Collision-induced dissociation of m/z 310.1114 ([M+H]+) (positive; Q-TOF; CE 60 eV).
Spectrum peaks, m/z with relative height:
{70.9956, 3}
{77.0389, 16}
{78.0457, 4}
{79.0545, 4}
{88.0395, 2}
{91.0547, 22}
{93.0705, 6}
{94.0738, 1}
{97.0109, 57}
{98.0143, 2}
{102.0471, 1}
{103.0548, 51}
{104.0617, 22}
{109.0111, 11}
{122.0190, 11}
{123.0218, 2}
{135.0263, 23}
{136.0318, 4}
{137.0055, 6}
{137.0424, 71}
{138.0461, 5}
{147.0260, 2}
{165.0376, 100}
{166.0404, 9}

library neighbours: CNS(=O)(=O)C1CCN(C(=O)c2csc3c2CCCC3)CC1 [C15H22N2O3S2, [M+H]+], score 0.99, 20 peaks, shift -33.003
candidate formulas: C13H13F2N5O2 (+1.3 ppm), C15H19NO4S (+2.1 ppm), C16H12FN5O (+5.0 ppm); 42 CHNOPSFCl formulas within 10 ppm
formula: C15H19NO4S
rdbe: 7
smiles: O=C(O)CC1CN(C(=O)c2csc3c2CCCC3)CCO1
